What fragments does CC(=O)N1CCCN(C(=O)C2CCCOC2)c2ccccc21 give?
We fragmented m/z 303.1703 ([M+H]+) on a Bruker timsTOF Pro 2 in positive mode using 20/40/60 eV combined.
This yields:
303.171 (557); 261.160 (122); 191.119 (956); 149.108 (999); 121.077 (404); 94.066 (98); 85.065 (100); 67.055 (60)
CCS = 163.3
